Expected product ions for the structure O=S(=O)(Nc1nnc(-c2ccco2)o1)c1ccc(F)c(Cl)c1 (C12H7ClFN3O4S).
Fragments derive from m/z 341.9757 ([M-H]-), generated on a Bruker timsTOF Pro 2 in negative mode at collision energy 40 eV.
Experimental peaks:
strong (>30%): 232.9593 192.9531 [C6H3ClFO2S-] 128.9909 [C6H3ClF-]
medium (5-30%): 168.9974
weak (<5%): 144.9859 79.0188
